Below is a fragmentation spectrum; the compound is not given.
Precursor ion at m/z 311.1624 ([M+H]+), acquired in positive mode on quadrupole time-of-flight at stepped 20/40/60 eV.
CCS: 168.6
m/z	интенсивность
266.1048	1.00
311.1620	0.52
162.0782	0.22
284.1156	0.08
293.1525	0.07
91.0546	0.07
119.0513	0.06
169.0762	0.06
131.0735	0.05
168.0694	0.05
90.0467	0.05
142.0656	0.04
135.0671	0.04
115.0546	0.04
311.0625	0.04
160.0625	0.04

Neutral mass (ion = [M+H]+): 311.1624 - 1.0073 = 310.1551 Da.
Candidates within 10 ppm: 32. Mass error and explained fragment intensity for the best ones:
C13H19FN6O2 -0.7 ppm, 92%
C16H18N6O +2.9 ppm, 92%
C16H26N2S2 +4.5 ppm, 64%
C15H22N2O5 +7.3 ppm, 64%
Coverage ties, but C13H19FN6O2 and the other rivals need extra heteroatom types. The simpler C16H18N6O is right (+2.9 ppm; RDBE 11).
Candidate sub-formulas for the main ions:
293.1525 C16H17N6+, loss of water (H2O)
266.1048 C14H12N5O+, loss of dimethylamine or ethylamine (C2H7N)
162.0782 C7H8N5+, loss of C9H11NO
142.0656 C10H8N+, loss of C6H11N5O
135.0671 C6H7N4+, loss of C10H12N2O
131.0735 C9H9N+, loss of C7H10N5O
119.0513 C8H7O+, loss of C8H12N6
91.0546 C7H7+, loss of C9H12N6O; benzyl/tropylium
90.0467 C7H6+, loss of C9H13N6O
Putative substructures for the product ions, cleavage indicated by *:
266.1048 *C(=O)c1cccc(CNc2ccc3nc(C)nn3n2)c1
162.0782 *CNc1ccc2nc(C)nn2n1
135.0671 *c1ccc2nc(C)nn2n1
119.0513 *Cc1cccc(C(*)=O)c1
These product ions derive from CCNC(=O)c1cccc(CNc2ccc3nc(C)nn3n2)c1, molecular formula C16H18N6O.
